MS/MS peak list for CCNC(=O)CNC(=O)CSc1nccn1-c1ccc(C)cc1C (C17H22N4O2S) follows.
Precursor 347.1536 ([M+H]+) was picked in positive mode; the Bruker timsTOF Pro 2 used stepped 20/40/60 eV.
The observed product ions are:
"245.075","100" [C13H13N2OS+] "158.097","51" "347.154","40" [C17H23N4O2S+] "144.081","26" "217.080","19" [C12H13N2S+] "203.064","13" [C11H11N2S+] "143.074","10" "184.100","10" "131.086","9" "183.092","7" "247.073","6" "130.065","5" "117.070","5" "205.079","4" [C11H13N2S+] "302.096","4" [C15H16N3O2S+] "274.101","4" [C14H16N3OS+] "91.055","4" [C7H7+] "202.056","3" [C11H10N2S+] "115.054","3" "171.092","3" [C11H11N2+]
